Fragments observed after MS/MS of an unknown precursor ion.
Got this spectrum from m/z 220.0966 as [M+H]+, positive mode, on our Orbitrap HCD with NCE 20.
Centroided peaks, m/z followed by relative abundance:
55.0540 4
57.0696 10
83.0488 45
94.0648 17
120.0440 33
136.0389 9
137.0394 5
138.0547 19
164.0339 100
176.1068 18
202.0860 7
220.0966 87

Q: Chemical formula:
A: C12H13NO3
Q: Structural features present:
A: carboxylic acid, amide, benzene ring
Q: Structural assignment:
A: CC1CC1C(=O)Nc1ccc(C(=O)O)cc1
